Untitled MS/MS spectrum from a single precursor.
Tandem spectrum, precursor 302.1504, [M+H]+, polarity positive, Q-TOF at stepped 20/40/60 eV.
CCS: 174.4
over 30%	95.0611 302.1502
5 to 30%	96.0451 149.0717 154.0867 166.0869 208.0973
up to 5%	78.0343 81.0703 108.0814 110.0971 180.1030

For [M+H]+ the neutral molecule weighs 302.1504 - 1.0073 = 301.1431.
For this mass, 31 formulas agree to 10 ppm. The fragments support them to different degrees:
C16H19N3O3 +1.6 ppm, 100%
C13H20FN3O4 -2.2 ppm, 100%
C11H20ClN7O +4.4 ppm, 100%
Result: C16H19N3O3 (+1.6 ppm, RDBE 9). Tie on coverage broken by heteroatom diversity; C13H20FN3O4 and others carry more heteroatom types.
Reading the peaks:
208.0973 C11H14NO3+, loss of C5H6N2
166.0869 C9H12NO2+, loss of C7H8N2O
154.0867 C8H12NO2+, loss of C8H8N2O
149.0717 C8H9N2O+, loss of C8H11NO2
96.0451 C5H6NO+, loss of C11H14N2O2
95.0611 C5H7N2+, loss of C11H13NO3
81.0703 C6H9+, loss of C10H11N3O3
78.0343 C5H4N+, loss of C11H16N2O3
Product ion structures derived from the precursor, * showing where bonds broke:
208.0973 *C(=O)CCN1C(=O)C2CCCCC2C1=O
166.0869 *CN1C(=O)C2CCCCC2C1=O
154.0867 *N1C(=O)C2CCCCC2C1=O
149.0717 *CCC(=O)Nc1ccncc1
Formula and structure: C16H19N3O3; C(=O)(CCN1C(=O)C2CCCCC2C1=O)Nc1ccncc1
